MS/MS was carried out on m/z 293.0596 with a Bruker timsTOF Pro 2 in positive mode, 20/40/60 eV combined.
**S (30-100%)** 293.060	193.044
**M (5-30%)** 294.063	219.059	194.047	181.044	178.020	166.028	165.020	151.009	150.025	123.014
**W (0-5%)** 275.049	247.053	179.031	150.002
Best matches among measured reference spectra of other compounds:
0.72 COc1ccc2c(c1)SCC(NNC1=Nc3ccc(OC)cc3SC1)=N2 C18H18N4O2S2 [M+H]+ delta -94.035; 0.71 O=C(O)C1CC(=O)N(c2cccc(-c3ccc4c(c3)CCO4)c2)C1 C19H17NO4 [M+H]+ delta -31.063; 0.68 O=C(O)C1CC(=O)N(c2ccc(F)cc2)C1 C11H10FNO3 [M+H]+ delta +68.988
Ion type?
[M+H]+
Anyone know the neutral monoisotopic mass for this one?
292.0518
Predicted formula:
C13H12N2O4S
Structure, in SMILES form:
COc1ccc2nc(N3CC(C(=O)O)CC3=O)sc2c1
